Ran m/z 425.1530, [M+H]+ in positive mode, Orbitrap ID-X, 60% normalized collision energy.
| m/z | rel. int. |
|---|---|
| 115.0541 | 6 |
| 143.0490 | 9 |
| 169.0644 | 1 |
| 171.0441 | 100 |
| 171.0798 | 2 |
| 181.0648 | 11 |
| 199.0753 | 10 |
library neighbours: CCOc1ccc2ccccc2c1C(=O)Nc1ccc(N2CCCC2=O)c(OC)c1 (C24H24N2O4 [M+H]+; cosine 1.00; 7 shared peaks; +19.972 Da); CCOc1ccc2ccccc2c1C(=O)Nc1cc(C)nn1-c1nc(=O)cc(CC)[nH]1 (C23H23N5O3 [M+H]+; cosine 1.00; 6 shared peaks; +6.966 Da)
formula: C23H24N2O4S
smiles: CCOc1ccc2ccccc2c1C(=O)Nc1ccc(N2CCCCS2(=O)=O)cc1
